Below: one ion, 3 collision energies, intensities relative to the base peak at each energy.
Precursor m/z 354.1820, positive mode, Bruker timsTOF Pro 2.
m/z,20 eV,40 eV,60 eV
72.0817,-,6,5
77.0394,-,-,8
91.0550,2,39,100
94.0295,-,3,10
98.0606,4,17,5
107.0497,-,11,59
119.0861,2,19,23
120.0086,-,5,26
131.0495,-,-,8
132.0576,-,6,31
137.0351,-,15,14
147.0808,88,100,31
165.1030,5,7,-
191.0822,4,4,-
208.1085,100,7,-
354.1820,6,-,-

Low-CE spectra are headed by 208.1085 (C10H14N3O2+); high-CE spectra are headed by 91.0550 (C7H7+).
Question: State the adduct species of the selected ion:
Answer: [M+H]+
Question: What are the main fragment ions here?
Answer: 208.1085 C10H14N3O2+, 147.0808 C10H11O+, 137.0351 C6H5N2O2+, 132.0576 C7H6N3+, 120.0086 C6H2NO2+, 119.0861 C9H11+, 107.0497 C7H7O+, 98.0606 C5H8NO+
Question: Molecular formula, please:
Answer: C20H23N3O3
Question: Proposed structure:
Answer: O=C(NC1CCCOc2ccccc21)c1c[nH]c(C(=O)N2CCCC2)c1
Question: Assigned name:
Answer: 5-(pyrrolidine-1-carbonyl)-N-(2,3,4,5-tetrahydro-1-benzoxepin-5-yl)-1H-pyrrole-3-carboxamide
